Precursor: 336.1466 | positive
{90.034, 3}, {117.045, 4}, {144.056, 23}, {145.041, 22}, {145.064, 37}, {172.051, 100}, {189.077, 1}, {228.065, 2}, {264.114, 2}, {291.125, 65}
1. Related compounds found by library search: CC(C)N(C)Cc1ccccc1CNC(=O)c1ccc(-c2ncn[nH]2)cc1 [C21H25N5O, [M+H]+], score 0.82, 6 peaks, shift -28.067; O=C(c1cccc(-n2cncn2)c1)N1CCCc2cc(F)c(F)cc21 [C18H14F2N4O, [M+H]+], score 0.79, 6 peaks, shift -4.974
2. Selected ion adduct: [M+H]+
3. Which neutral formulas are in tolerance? C12H22ClF4N3O (+1.7 ppm), C18H17N5O2 (+3.3 ppm), C12H19F2N5O4 (-3.5 ppm), C13H25F4NS2 (+8.6 ppm); 47 CHNOPSFCl formulas within 10 ppm
4. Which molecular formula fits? C18H17N5O2
5. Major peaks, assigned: 291.125 C17H15N4O+, 172.051 C9H6N3O+, 144.056 C8H6N3+
6. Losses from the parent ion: CH3NO (formamide (or NH3 + CO)) to 291.125
7. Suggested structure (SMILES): C(=O)(NC(Cc1ccccc1)C(N)=O)c1cccc(-n2cncn2)c1
8. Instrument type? Bruker timsTOF Pro 2
9. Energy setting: 40 eV
10. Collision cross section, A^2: 192.1
